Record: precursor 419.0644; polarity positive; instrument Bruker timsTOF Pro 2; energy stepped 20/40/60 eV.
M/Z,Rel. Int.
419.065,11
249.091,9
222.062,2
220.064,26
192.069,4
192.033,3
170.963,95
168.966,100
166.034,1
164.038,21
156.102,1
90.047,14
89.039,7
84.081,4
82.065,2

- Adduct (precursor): [M+H]+
- Neutral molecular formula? C16H23BrN2O4S
- Putative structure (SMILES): CCOC(=O)C1CCCN(S(=O)(=O)N(C)Cc2ccccc2Br)C1
